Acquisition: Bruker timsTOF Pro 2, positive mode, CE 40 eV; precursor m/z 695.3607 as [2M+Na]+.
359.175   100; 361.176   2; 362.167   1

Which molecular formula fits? C18H25FN2O3.
